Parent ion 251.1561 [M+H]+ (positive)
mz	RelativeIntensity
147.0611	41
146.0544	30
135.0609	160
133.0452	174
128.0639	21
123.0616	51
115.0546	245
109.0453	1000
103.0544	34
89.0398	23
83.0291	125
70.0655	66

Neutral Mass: 250.1481
Candidate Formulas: C16H23Cl (0.0 ppm), C14H19FN2O (+2.7 ppm), C9H22N4O2S (+9.9 ppm); 9 CHNOPSFCl formulas within 10 ppm
Formula: C14H19FN2O
Fragments: 147.0611 C10H8F+; 135.0609 C9H8F+; 133.0452 C9H6F+; 123.0616 C8H8F+; 115.0546 C9H7+; 109.0453 C7H6F+; 103.0544 C8H7+; 70.0655 C4H8N+
Diagnostic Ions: 109.0453 = fluorobenzyl, 70.0655 = pyrrolinium (proline/pyrrolidine immonium)
Smiles: CC(N)C(=O)N1CCCC1Cc1cccc(F)c1
Instrument: Bruker timsTOF Pro 2
Collision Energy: 60 eV
Ccs: 154.0
